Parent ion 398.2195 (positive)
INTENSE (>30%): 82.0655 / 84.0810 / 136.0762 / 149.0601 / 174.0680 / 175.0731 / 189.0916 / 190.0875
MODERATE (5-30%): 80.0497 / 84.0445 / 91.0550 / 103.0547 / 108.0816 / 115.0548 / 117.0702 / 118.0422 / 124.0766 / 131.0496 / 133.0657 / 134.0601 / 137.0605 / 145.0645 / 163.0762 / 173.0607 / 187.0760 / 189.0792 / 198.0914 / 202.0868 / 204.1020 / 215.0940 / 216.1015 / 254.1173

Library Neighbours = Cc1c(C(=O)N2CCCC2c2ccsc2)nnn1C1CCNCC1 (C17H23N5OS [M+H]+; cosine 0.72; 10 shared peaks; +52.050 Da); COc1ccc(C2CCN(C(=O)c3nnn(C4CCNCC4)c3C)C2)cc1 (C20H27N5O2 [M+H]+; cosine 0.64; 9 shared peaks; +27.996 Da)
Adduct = [M+H]+
Formula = C21H27N5O3
Precursor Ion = C21H28N5O3+
Diagnostic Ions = 84.0810 = tetrahydropyridinium (piperidine type)
Groups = amide; secondary amine; benzene ring; piperidine; pyrrolidine
Smiles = Cc1c(C(=O)N2CCCC2c2ccc3c(c2)OCCO3)nnn1C1CCNCC1
Instrument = Bruker timsTOF Pro 2
Collision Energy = 60 eV
Ccs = 193.6
